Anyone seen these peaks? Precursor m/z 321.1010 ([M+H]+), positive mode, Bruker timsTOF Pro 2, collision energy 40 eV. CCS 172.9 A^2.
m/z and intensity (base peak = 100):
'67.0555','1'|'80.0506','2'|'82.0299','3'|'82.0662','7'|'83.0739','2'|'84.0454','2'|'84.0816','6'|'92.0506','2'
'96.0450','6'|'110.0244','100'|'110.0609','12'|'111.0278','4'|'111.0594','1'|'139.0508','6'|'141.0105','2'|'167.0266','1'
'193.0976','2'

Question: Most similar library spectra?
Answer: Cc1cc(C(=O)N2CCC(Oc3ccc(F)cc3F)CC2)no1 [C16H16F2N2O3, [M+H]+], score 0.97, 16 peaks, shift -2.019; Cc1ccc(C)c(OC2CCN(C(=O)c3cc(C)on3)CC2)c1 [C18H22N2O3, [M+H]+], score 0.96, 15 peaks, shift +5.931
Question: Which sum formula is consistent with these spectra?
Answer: C16H17ClN2O3
Question: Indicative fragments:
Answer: 84.0816 = tetrahydropyridinium (piperidine type)
Question: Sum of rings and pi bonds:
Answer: 9
Question: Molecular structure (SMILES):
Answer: c1ccc(Cl)c(OC2CCN(C(=O)c3cc(C)on3)CC2)c1
